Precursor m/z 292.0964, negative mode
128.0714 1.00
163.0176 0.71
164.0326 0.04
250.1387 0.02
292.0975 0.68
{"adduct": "[M-H]-", "candidate_formulas": "C13H24ClNS2 (-0.7 ppm), C13H15F4NO2 (-0.7 ppm), C13H16ClN5O (-2.3 ppm), C14H11N7O (+4.0 ppm); 34 CHNOPSFCl formulas within 10 ppm", "formula": "C13H15F4NO2", "smiles": "CC(C)C(CO)NC(=O)c1ccc(F)cc1C(F)(F)F", "instrument": "Bruker timsTOF Pro 2", "collision_energy": "20 eV", "ccs": "167.1"}
